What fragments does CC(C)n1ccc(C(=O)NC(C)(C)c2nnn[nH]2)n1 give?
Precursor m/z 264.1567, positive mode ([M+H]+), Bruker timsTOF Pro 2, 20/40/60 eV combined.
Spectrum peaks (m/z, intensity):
137.072;100 95.025;71 154.098;23 264.158;4 136.088;3
